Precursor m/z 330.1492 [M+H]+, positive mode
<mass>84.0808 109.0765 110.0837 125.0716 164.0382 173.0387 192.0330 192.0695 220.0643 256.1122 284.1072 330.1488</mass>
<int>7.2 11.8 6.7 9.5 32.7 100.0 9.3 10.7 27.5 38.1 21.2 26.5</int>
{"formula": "C14H23N3O4S", "rdbe": "5", "groups": "ester, sulfonamide, piperidine, pyrazole", "smiles": "CCOC(=O)C1CCCN(S(=O)(=O)c2c(C)nn(C)c2C)C1", "name": "ethyl 1-[(1,3,5-trimethyl-1H-pyrazol-4-yl)sulfonyl]piperidine-3-carboxylate", "instrument": "Bruker timsTOF Pro 2", "collision_energy": "20/40/60 eV combined", "ccs": "171.1"}
